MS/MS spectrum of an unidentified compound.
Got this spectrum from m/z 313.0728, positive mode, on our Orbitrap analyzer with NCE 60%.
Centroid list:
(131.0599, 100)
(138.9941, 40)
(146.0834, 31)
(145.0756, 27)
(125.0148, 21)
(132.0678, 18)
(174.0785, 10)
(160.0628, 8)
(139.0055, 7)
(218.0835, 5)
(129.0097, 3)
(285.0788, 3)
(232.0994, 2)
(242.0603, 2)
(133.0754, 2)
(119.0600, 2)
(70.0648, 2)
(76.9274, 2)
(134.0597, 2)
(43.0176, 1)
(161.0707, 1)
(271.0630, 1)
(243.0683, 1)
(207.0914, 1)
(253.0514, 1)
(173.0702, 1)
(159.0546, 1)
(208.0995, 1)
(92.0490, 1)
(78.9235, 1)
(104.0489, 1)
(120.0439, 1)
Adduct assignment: [M+H]+
Composition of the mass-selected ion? C17H14ClN2O2+
Propose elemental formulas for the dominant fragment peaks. 146.0834 C9H10N2+; 145.0756 C9H9N2+; 138.9941 C7H4ClO+; 131.0599 C8H7N2+; 125.0148 C7H6Cl+
m/z 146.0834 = C9H10N2+
To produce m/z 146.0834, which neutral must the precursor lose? C8H4ClO2
What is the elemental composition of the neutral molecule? C17H13ClN2O2
Note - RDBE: 12
What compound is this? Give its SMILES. Cc1nc2ccccc2n(CC(=O)c2ccc(Cl)cc2)c1=O
